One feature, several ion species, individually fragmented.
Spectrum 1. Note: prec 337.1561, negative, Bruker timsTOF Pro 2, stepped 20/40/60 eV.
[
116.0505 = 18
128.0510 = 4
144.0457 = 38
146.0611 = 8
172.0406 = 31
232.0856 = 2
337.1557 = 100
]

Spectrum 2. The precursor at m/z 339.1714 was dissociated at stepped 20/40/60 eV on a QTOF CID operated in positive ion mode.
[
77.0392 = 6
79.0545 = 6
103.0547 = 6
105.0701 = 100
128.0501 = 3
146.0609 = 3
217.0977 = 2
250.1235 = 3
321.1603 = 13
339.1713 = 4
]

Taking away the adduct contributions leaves 338.1634 from 337.1561 as [M-H]-; 338.1641 from 339.1714 as [M+H]+.
FORMULA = C20H22N2O3
FRAGMENTS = from the [M+H]+ precursor, 321.1603 C20H21N2O2+, 105.0701 C8H9+, 103.0547 C8H7+, 79.0545 C6H7+, 77.0392 C6H5+
NAME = N-(2-hydroxyethyl)-N-[(4-methylphenyl)methyl]-2-(2-oxo-2,3-dihydro-1H-indol-3-yl)acetamide
SMILES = Cc1ccc(CN(CCO)C(=O)CC2C(=O)Nc3ccccc32)cc1
